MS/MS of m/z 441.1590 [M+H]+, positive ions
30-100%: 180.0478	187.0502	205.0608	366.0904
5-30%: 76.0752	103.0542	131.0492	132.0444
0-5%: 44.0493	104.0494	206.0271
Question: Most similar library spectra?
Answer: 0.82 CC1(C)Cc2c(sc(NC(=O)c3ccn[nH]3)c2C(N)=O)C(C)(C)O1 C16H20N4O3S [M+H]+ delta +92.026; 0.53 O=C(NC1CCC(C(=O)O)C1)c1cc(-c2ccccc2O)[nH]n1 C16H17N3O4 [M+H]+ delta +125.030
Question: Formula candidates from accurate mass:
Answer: C22H24N4O4S (-0.2 ppm), C15H29F4N2O4PS (-1.0 ppm), C24H25ClF4O (-2.9 ppm), C21H27F2N2O2PS (+4.2 ppm); 120 CHNOPSFCl formulas within 5 ppm
Question: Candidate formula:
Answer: C22H24N4O4S
Question: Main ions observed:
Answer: 366.0904 C19H16N3O3S+; 206.0271 C10H8NO2S+; 187.0502 C10H7N2O2+; 180.0478 C9H10NOS+; 76.0752 C3H10NO+
Question: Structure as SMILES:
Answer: COCCNC(=O)c1c(NC(=O)c2cc(-c3ccccc3O)n[nH]2)sc2c1CCCC2
Question: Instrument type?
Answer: Orbitrap ID-X, MSn scans merged into one pseudo-MS2
Question: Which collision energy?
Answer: NCE 15/20/40/60 merged
